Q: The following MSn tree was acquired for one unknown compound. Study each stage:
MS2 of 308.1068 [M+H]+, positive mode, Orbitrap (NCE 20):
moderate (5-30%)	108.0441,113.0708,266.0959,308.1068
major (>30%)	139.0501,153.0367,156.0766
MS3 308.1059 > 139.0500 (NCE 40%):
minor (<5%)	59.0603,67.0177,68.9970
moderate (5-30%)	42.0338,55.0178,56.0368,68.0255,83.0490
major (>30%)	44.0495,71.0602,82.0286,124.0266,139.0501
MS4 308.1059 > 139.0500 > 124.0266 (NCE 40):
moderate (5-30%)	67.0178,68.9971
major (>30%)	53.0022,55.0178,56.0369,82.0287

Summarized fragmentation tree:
C14H18N3O3S+ -(C8H11NOS)-> C6H7N2O2+ -(CH3)-> C5H4N2O2+
FORMULA: C14H17N3O3S
SMILES: COc1nn(C)cc1C(=O)NCCc1ccc(C(C)=O)s1
